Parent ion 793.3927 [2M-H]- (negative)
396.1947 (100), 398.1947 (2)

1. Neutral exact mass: 397.2002
2. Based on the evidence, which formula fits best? C22H27N3O4
3. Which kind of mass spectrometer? Bruker timsTOF Pro 2
4. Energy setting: 20 eV
5. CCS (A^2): 282.9
